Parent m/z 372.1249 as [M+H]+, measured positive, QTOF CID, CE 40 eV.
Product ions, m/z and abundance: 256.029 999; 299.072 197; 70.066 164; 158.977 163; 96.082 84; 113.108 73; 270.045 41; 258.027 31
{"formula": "C17H23Cl2N3O2", "groups": "amide, tertiary amine, benzene ring, piperidine, aryl chloride", "smiles": "CN(C)C(=O)CN1CCC(NC(=O)Cc2ccc(Cl)c(Cl)c2)CC1", "name": "2-{4-[2-(3,4-dichlorophenyl)acetamido]piperidin-1-yl}-N,N-dimethylacetamide"}
